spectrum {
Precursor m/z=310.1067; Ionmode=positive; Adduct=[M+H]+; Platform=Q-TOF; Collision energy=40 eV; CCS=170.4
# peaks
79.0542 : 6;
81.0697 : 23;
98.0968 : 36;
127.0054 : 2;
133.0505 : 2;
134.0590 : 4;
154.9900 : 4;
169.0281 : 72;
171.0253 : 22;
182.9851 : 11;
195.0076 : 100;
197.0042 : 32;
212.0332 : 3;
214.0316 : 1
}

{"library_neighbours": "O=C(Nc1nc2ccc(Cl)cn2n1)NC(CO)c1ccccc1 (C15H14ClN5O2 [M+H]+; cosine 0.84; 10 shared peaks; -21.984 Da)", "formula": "C13H16ClN5O2", "fragments": "212.0332 C7H7ClN5O+, 195.0076 C7H4ClN4O+, 98.0968 C6H12N+, 81.0697 C6H9+, 79.0542 C6H7+", "smiles": "O=C(Nc1nc2ccc(Cl)cn2n1)NC1CCCCC1O"}
